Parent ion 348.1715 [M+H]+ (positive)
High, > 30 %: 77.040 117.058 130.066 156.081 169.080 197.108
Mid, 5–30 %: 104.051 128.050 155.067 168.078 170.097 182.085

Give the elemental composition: C21H21N3O2
Library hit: 2-[2-({1-phenyl-1H,4H,5H,6H-cyclopenta[c]pyrazol-3-yl}methoxy)phenyl]acetamide
Top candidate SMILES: NC(=O)Cc1ccccc1OCc1nn(-c2ccccc2)c2c1CCC2
Which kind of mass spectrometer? Bruker timsTOF Pro 2
Which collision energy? 60 eV
Collision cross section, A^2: 182.0
